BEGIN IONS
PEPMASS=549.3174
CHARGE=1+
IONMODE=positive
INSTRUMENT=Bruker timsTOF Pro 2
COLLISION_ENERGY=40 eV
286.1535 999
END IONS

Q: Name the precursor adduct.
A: [2M+Na]+
Q: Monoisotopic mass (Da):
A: 263.1634
Q: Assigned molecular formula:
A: C14H21N3O2
